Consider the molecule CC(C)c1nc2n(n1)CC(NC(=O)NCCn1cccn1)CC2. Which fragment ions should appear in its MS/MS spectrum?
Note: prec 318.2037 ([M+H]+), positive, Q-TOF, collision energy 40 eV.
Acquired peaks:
95.061 56 C5H7N2+
112.088 23 C5H10N3+
125.095 23
138.067 160 C6H8N3O+
164.119 209 C9H14N3+
181.145 48 C9H17N4+
192.101 33
207.125 999 C10H15N4O+
CCS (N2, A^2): 176.5
